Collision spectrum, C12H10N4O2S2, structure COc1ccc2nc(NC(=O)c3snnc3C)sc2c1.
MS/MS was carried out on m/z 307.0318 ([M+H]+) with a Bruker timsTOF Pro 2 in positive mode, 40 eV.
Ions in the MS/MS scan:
ABUNDANT, over 30%: m/z 191.999 207.023
LESS ABUNDANT, 5 to 30%: m/z 101.017 164.004 179.027 180.012 209.020
LOW ABUNDANCE, up to 5%: m/z 221.039
Ion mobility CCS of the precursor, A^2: 168.2
